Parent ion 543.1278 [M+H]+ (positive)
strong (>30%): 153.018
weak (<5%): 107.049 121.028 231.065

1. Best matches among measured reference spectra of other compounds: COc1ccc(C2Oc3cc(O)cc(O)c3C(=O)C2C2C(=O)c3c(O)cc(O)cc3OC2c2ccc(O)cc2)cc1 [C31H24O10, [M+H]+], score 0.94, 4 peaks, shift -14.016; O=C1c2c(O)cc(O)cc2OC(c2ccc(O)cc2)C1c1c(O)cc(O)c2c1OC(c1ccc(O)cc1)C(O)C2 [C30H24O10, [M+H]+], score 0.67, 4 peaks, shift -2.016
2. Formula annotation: C30H22O10
3. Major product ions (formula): 231.065 C13H11O4+; 153.018 C7H5O4+; 107.049 C7H7O+
4. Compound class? Phenylpropanoids and polyketides > Flavonoids > Biflavonoids and polyflavonoids
5. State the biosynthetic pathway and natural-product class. Shikimates and Phenylpropanoids > Flavonoids > Flavanones
6. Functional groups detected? ketone; phenol; benzene ring
7. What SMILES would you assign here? O=C1c2c(O)cc(O)cc2OC(c2ccc(O)cc2)C1C1C(=O)c2c(O)cc(O)cc2OC1c1ccc(O)cc1
8. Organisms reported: Stellera chamaejasme, Wikstroemia sikokiana, among others
9. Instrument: Orbitrap ID-X
10. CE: 60% (normalized)
